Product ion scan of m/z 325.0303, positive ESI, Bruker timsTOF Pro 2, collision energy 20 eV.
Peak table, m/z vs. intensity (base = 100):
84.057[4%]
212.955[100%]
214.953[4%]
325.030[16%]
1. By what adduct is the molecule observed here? [M+H]+
2. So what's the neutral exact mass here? 324.0222
3. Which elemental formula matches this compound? C12H13BrN4O2
4. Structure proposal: Cn1cnnc1CNCc1cc(Br)c2c(c1)OCO2
